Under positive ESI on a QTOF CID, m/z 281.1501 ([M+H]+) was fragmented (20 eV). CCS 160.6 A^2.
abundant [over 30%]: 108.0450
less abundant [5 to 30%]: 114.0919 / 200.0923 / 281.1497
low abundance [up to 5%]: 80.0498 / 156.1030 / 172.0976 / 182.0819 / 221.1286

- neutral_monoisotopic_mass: 280.1423
- State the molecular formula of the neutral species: C14H20N2O4
- Double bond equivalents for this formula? 6
- SMILES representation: Cn1cccc1C(=O)N(CCC(=O)O)CC1CCCO1
